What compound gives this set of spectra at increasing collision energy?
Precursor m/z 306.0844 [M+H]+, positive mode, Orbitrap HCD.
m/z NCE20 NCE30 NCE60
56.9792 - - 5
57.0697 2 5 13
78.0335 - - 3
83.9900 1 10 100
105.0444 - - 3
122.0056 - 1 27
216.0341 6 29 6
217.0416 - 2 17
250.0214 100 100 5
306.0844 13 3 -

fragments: 250.0214 C9H8N5S2+, 217.0416 C9H7N5S+, 216.0341 C9H6N5S+, 57.0697 C4H9+
formula: C13H15N5S2
smiles: c1(-c2nn3c(CSC(C)(C)C)nnc3s2)cccnc1
